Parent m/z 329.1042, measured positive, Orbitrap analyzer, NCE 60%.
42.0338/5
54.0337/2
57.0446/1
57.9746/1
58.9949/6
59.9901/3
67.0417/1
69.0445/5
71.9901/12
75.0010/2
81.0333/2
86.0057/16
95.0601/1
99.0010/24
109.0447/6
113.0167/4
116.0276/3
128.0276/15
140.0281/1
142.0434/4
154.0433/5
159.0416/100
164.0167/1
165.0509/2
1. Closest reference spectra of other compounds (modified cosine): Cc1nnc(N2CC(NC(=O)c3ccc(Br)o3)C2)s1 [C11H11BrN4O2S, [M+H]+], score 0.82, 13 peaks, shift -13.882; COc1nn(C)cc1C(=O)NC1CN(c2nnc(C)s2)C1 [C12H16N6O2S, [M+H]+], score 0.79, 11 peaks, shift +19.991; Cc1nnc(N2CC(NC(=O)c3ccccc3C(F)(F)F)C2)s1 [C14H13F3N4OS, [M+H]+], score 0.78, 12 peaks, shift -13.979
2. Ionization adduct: [M+H]+
3. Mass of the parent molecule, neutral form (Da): 328.0970
4. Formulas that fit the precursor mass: C14H15F3N4S (-0.1 ppm), C17H17N2O3P (-2.3 ppm), C15H20O6S (-3.5 ppm); 37 CHNOPSFCl formulas within 5 ppm
5. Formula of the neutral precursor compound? C14H15F3N4S
6. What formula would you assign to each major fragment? 159.0416 C8H6F3+; 128.0276 C4H6N3S+; 99.0010 C3H3N2S+
7. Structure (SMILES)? Cc1nnc(N2CC(NCc3cccc(C(F)(F)F)c3)C2)s1
